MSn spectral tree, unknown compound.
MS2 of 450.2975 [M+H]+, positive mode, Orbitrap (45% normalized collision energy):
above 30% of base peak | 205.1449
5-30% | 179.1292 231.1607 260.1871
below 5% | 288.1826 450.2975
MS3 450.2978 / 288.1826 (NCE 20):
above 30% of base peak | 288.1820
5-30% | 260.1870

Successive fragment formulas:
C25H36N7O+, minus C10H14N2 gives C15H22N5O+
Q: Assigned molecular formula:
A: C25H35N7O
Q: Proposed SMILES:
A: Cc1cc(N2CCCC2)nc(N2CCN(CC(=O)N3CCN(c4ccccc4)CC3)CC2)n1
